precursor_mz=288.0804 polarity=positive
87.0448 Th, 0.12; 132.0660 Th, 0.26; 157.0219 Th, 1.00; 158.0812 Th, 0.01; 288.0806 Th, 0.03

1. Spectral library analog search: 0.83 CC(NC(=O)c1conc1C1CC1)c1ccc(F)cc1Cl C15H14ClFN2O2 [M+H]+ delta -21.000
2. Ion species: [M+H]+
3. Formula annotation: C13H15ClFNO3
4. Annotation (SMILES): CC(NC(=O)C1COCCO1)c1ccc(F)cc1Cl
5. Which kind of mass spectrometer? Bruker timsTOF Pro 2
6. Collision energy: 20 eV
7. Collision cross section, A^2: 161.5
